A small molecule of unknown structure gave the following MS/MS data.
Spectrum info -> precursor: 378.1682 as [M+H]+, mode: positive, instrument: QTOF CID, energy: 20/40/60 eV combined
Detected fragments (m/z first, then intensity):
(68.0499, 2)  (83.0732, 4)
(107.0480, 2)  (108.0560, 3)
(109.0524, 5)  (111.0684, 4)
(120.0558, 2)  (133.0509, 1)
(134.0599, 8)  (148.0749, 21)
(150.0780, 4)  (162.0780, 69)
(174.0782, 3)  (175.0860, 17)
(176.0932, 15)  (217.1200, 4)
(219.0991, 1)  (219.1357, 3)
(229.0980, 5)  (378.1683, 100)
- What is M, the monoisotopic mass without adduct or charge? 377.1600
- Can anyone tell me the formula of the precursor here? C19H20N7O2+
- Key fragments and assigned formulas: 229.0980 C13H13N2O2+, 217.1200 C10H13N6+, 176.0932 C8H10N5+, 175.0860 C10H11N2O+, 162.0780 C7H8N5+, 150.0780 C6H8N5+, 148.0749 C9H10NO+, 134.0599 C8H8NO+
- Fragment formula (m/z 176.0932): C8H10N5+
- Loss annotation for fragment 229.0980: C6H7N5
- What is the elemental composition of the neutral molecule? C19H19N7O2
- How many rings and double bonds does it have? 14
- Annotated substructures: amide; aniline nitrogen; nitrile; benzene ring; piperazine; pyrimidine
- Library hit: 2-[2-(4-{5-methyl-[1,2,4]triazolo[1,5-a]pyrimidin-7-yl}piperazin-1-yl)-2-oxoethoxy]benzonitrile
- Structure, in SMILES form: c1ccc(C#N)c(OCC(=O)N2CCN(c3cc(C)nc4ncnn34)CC2)c1
